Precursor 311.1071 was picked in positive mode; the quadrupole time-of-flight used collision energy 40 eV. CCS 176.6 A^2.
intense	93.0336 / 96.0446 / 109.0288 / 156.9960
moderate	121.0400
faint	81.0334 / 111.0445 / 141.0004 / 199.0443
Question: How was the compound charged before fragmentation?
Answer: [M+H]+
Question: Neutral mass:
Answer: 310.0987
Question: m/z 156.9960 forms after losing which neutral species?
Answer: C8H14N2O
Question: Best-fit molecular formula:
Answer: C14H18N2O4S
Question: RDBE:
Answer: 7
Question: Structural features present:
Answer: sulfonamide; benzene ring
Question: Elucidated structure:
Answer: Cc1cnc(CNS(=O)(=O)c2ccc(OC(C)C)cc2)o1
Question: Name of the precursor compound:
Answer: N-[(5-methyl-1,3-oxazol-2-yl)methyl]-4-(propan-2-yloxy)benzene-1-sulfonamide
